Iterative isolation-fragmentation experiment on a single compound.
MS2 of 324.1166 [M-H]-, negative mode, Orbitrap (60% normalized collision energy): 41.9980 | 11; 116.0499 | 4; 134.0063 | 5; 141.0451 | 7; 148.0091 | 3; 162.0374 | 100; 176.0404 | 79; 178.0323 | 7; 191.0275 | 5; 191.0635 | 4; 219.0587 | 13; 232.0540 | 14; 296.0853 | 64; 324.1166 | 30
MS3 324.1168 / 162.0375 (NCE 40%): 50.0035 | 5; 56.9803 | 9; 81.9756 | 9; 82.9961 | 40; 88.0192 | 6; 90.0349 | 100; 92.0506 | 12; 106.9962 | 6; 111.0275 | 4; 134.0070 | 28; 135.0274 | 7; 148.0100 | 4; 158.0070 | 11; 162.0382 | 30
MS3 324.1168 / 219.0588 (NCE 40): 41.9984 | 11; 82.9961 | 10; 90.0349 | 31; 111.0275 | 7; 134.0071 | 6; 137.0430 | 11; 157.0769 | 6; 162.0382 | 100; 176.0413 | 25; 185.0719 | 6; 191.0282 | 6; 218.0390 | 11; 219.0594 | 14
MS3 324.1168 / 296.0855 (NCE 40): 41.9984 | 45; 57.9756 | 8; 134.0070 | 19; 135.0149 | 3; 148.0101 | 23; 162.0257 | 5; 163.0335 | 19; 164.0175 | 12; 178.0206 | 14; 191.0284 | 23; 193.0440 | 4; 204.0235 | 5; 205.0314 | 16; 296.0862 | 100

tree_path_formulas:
C18H18N3OS-, minus C7H7N gives C11H11N2OS-
C18H18N3OS-, minus C2H4 gives C16H14N3OS-
Q: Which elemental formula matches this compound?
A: C18H19N3OS
Q: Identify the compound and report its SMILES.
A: Cn1c(NCc2ccccc2)nc2sc3c(c2c1=O)CCCC3
